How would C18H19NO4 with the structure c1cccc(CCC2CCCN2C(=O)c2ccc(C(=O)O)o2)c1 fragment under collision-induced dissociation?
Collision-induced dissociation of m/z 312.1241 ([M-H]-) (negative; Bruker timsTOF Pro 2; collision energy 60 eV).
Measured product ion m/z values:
strong (>30%): 95.0128 [C5H3O2-] 109.0162 [C5H3NO2-] 110.0236 [C5H4NO2-] 134.0611 [C8H8NO-] 170.0608 [C11H8NO-]
medium (5-30%): 92.0500 [C6H6N-] 108.0446 [C6H6NO-] 115.0569 [C9H7-]
CCS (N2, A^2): 178.2
